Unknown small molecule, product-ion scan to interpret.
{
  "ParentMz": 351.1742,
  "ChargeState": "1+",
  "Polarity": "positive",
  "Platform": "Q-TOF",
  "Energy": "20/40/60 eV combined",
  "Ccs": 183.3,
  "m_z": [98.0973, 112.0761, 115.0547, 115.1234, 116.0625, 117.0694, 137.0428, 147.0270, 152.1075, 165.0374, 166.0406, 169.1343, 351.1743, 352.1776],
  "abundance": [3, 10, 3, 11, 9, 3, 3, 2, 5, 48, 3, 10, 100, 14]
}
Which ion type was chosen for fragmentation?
[M+H]+
What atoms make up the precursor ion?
C18H27N2O3S+
Main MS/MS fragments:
165.0374 C9H9OS+, 115.1234 C6H15N2+, 112.0761 C6H10NO+
Composition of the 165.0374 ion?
C9H9OS+
What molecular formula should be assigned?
C18H26N2O3S
Canonical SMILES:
CC1CN(C(=O)CCS(=O)(=O)c2ccc3c(c2)CCC3)CC(C)N1
